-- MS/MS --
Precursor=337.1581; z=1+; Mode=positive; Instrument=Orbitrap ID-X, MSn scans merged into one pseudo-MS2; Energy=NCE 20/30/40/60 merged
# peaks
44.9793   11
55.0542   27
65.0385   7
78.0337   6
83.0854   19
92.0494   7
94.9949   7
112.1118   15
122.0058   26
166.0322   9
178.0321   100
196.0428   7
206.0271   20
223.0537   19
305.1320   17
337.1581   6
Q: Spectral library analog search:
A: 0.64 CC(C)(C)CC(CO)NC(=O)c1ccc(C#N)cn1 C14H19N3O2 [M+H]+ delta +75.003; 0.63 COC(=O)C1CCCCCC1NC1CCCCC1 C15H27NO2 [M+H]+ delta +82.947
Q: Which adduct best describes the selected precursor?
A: [M+H]+
Q: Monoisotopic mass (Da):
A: 336.1508
Q: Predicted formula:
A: C17H24N2O3S
Q: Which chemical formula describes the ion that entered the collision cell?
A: C17H25N2O3S+
Q: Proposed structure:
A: COC(=O)c1c(NC(=O)CNC2CCCCC2)sc2c1CCC2
Q: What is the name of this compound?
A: methyl 2-{[(cyclohexylamino)acetyl]amino}-5,6-dihydro-4H-cyclopenta[b]thiophene-3-carboxylate
